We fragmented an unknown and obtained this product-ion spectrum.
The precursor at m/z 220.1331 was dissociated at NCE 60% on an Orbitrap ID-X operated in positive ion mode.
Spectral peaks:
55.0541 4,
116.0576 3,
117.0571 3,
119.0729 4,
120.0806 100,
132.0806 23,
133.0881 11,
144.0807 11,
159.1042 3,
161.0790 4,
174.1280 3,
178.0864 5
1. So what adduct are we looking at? [M+H]+
2. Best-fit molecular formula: C13H17NO2
3. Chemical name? alminoprofen
4. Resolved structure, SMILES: c1(NCC(=C)C)ccc(C(C)C(=O)O)cc1
